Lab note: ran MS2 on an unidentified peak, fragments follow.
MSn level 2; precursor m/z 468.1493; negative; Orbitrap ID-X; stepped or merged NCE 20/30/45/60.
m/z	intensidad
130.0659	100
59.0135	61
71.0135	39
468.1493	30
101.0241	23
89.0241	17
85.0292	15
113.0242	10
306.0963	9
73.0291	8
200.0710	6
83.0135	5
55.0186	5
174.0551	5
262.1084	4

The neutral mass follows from [M-H]- as 468.1493 + 1.0073 = 469.1566 Da.
The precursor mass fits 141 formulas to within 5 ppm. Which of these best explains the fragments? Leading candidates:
C18H27N7O4S2 0.0 ppm, 100%
C24H25FN3O4P -0.2 ppm, 100%
C23H21F2N5O4 +0.9 ppm, 100%
C25H27NO6S +1.4 ppm, 100%
C21H27NO11 -3.9 ppm, 100%
Candidate C21H27NO11 preferred (-3.9 ppm, RDBE 9); candidates such as C18H27N7O4S2 achieve the same coverage only with more heteroatom kinds.
Subformula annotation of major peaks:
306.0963 C15H16NO6-, loss of an anhydrohexose (C6H10O5)
130.0659 C9H8N-, loss of C12H18O11
113.0242 C5H5O3-, loss of C16H21NO8; hexuronic-acid or hexose ring fragment
101.0241 C4H5O3-, loss of C17H21NO8
89.0241 C3H5O3-, loss of C18H21NO8
85.0292 C4H5O2-, loss of C17H21NO9
73.0291 C3H5O2-, loss of C18H21NO9
71.0135 C3H3O2-, loss of C18H23NO9
59.0135 C2H3O2-, loss of C19H23NO9; acetate or sugar cross-ring ion
Portions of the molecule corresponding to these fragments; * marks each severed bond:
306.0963 *OC1C(O)C(O)COC1n1cc(CC(=O)O)c2ccccc21
130.0659 *Cc1cn(*)c2ccccc12
113.0242 *C1OCC(O)C(O)C1*
101.0241 *C(O)C(O)C(*)CO
This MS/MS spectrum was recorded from O=C(O)Cc1cn(C2OCC(O)C(O)C2OC2OC(CO)C(O)C(O)C2O)c2ccccc12, which has the formula C21H27NO11.
